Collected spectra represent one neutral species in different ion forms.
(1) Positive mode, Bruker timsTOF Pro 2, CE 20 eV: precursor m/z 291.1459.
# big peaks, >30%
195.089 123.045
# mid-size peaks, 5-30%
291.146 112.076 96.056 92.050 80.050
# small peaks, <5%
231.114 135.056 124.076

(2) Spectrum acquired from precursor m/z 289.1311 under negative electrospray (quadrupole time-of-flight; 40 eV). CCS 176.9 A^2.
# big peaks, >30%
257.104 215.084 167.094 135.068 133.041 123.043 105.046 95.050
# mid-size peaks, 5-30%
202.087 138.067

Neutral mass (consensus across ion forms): 290.1386 from 291.1459 as [M+H]+, 290.1384 from 289.1311 as [M-H]-
{"formula": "C14H18N4O3", "fragments": "from the [M+H]+ precursor, 195.089 C8H11N4O2+; 123.045 C7H7O2+; 112.076 C6H10NO+; 96.056 C4H6N3+; 92.050 C6H6N+", "smiles": "COC1CN(C(=O)c2oc(C)cc2C)CC1c1c[nH]nn1"}
